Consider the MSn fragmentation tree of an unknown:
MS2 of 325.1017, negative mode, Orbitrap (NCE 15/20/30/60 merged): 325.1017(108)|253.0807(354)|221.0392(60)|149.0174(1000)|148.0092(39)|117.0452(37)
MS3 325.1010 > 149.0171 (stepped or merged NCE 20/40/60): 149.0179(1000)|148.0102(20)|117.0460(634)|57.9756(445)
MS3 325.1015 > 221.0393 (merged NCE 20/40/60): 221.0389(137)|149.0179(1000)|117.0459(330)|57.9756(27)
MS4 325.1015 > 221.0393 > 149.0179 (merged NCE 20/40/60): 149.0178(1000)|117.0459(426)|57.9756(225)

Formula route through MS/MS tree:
C18H17N2O2S- -(C11H12O2)-> C7H5N2S-
C18H17N2O2S- -(C8H8)-> C10H9N2O2S- -(C3H4O2)-> C7H5N2S-
Adduct: [M-H]-
Formula: C18H18N2O2S
Smiles: O=C(O)CCn1c(SCCc2ccccc2)nc2ccccc21
